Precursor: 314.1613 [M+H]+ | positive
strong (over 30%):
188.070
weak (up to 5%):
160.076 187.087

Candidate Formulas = C16H19N5O2 (+0.5 ppm), C16H27NOS2 (+2.0 ppm), C11H19F4N5O (+4.6 ppm), C14H24N3O3P (-4.8 ppm); 13 CHNOPSFCl formulas within 5 ppm
Formula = C16H19N5O2
Smiles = CC(NC(=O)c1ccccc1N1CCCC1=O)c1nncn1C
Instrument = Orbitrap ID-X
Collision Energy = NCE 30%
